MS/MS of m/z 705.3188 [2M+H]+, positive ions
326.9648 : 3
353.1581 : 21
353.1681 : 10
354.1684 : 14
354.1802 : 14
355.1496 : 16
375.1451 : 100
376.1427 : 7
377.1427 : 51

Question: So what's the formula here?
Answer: C18H25ClN2O3
Question: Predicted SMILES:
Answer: O(C)c1ccc(CCNC(=O)N2CCOC3(CCCC3)C2)c(Cl)c1
Question: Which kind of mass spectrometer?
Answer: Bruker timsTOF Pro 2
Question: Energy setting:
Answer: 20 eV
Question: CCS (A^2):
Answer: 251.1
